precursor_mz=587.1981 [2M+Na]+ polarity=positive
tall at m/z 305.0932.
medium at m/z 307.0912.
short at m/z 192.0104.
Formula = C13H18N2O3S
Rdbe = 6
Instrument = Bruker timsTOF Pro 2
Collision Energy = 20 eV
Ccs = 248.5
